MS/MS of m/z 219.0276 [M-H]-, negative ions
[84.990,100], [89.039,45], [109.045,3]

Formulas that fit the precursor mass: C9H7F3O3 (+0.7 ppm), C15H8S (+0.9 ppm), C7H9F5S (+1.7 ppm), C7H4N6O3 (+1.8 ppm), C7H12N2O2S2 (+3.9 ppm); 9 CHNOPSFCl formulas within 5 ppm
Molecular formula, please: C9H7F3O3
What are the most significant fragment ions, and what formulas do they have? 89.039 C7H5-; 84.990 CF3O-
Which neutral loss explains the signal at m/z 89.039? C2HF3O3
Connectivity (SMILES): c1cc(COC(F)(F)F)ccc1C(=O)O
Library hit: 4-[(TRIFLUOROMETHOXY)METHYL]BENZOIC ACID
MS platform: Orbitrap ID-X
Energy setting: NCE 60%
